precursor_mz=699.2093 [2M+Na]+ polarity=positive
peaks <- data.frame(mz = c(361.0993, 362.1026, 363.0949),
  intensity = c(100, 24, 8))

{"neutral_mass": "338.1100", "formula": "C16H19FN2O3S", "instrument": "Bruker timsTOF Pro 2", "collision_energy": "40 eV", "ccs": "266.1"}
